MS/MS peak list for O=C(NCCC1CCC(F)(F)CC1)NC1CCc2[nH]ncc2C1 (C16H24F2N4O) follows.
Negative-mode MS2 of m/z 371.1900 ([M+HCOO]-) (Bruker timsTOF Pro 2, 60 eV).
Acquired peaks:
mz,intensity
81.0461,8
93.0464,19
117.0463,4
119.0605,8
136.0883,100
162.0692,8
167.1002,4
185.1089,7
Collision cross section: 187.7
